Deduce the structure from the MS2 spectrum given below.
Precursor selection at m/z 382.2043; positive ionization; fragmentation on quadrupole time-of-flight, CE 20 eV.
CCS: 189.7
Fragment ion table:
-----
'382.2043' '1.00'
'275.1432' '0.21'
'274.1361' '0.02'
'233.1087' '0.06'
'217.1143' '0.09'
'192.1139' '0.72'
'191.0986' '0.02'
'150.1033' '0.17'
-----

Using [M+H]+, the arithmetic 382.2043 - 1.0073 gives 381.1970 Da for M.
Formula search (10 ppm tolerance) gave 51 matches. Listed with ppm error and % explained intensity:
C21H24FN5O +1.4 ppm, 100%
C18H25F2N5O2 -1.6 ppm, 95%
C19H29FN3O2P -2.9 ppm, 95%
C16H27N7O2S +6.1 ppm, 95%
C18H28FN5OS -7.4 ppm, 95%
On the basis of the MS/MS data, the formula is C21H24FN5O (+1.4 ppm; 12 rings and double bonds).
Key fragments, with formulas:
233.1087 C13H14FN2O+, loss of C8H11N3
217.1143 C13H14FN2+, loss of C8H11N3O
192.1139 C10H14N3O+, loss of C11H11FN2
Cleavage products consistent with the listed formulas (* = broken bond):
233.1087 *OCC(*)c1c(C)nn(-c2ccccc2F)c1C
217.1143 *CC(*)c1c(C)nn(-c2ccccc2F)c1C
192.1139 *C1COCCN1Cc1cc(C)ncn1
With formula C21H24FN5O, the structure that explains the spectrum is Cc1cc(CN2CCOCC2c2c(C)nn(-c3ccccc3F)c2C)ncn1.
